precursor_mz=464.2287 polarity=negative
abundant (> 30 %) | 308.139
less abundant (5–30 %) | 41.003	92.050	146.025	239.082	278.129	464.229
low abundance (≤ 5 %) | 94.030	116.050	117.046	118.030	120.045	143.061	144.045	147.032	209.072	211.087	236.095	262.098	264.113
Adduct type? [M-H]-
Anyone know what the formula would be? C25H31N5O4
Can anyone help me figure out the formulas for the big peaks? 308.139 C18H18N3O2-, 278.129 C17H16N3O-, 264.113 C16H14N3O-, 239.082 C14H11N2O2-, 146.025 C8H4NO2-, 116.050 C8H6N-, 92.050 C6H6N-, 41.003 C2HO-
Proposed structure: O=C(NCCN1CCOCC1)Nc1ccc(C(=O)C=Cc2cccc(N3CCOCC3)n2)cc1
MS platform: Orbitrap ID-X, MSn scans merged into one pseudo-MS2
CE: merged NCE 20/30/40/60
